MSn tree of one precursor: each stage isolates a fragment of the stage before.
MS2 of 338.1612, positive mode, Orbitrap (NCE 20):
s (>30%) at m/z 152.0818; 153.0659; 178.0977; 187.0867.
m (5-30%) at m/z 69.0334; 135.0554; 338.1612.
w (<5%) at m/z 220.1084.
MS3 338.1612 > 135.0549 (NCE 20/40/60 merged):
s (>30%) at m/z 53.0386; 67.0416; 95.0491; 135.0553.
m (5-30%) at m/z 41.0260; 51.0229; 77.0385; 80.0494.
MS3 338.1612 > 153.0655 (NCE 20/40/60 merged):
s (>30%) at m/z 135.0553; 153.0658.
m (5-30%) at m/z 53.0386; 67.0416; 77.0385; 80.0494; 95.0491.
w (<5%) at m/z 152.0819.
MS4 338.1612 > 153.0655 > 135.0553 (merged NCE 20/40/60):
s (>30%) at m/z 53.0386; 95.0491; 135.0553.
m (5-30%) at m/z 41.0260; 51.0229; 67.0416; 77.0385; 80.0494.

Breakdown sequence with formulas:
C18H20N5O2+ -(C11H13N3O)-> C7H7N2O+
Adduct	[M+H]+
Formula	C18H19N5O2
Smiles	CC(Cc1nc(-c2ccccc2)no1)NC(=O)c1n[nH]c2c1CCC2
